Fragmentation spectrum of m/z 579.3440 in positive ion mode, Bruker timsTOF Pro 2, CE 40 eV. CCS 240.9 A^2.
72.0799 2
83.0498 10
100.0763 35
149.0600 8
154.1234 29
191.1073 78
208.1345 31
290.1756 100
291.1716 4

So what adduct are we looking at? [2M+H]+
What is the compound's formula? C17H23NO3
Fragmentation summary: 290.1756 C17H24NO3+, 208.1345 C12H18NO2+, 191.1073 C12H15O2+, 154.1234 C9H16NO+, 100.0763 C5H10NO+
Unsaturation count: 7
Best-matching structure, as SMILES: C1C(C)C1C(=O)NCC(C)(C)c1ccc2c(c1)OCCO2
